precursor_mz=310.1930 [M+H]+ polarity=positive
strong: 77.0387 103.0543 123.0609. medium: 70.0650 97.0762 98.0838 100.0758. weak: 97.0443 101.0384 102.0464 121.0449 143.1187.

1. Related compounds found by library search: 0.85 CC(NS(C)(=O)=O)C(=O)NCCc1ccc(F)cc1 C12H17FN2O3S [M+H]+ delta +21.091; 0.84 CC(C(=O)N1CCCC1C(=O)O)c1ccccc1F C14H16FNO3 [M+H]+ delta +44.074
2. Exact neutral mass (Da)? 309.1853
3. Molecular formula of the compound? C16H24FN3O2
4. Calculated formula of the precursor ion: C16H25FN3O2+
5. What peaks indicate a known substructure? 77.0387 = phenyl
6. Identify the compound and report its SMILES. c1cc(F)ccc1C(C)NC(=O)CN1CCN(CCO)CC1
7. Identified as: N-[1-(4-fluorophenyl)ethyl]-2-[4-(2-hydroxyethyl)piperazin-1-yl]acetamide
8. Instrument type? Bruker timsTOF Pro 2
9. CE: 60 eV
10. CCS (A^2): 172.6
